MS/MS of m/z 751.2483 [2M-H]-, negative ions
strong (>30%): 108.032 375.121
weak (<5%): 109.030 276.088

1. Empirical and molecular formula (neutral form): C19H16N6O3
2. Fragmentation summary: 375.121 C19H15N6O3-, 108.032 C3H2N5-
3. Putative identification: N-(4-phenoxyphenyl)-3-[3-(4H-1,2,4-triazol-3-yl)-1,2,4-oxadiazol-5-yl]propanamide
4. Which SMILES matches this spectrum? O=C(CCc1nc(-c2nnc[nH]2)no1)Nc1ccc(Oc2ccccc2)cc1
5. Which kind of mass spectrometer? Bruker timsTOF Pro 2
6. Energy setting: 20/40/60 eV combined
7. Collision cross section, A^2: 267.6
